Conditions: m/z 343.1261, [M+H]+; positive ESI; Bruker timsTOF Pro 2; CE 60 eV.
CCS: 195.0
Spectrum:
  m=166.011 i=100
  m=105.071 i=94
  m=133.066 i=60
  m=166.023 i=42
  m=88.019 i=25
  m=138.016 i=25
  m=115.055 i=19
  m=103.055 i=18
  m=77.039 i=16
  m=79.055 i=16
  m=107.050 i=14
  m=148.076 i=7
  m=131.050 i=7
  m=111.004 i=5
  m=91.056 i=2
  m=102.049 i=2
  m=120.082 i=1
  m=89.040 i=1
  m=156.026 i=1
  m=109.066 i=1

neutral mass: 342.1180
formula: C19H16F2N2O2
groups: amide; nitrile; benzene ring; aryl fluoride
smiles: CCOc1ccc(C2CC2NC(=O)c2c(F)cc(C#N)cc2F)cc1
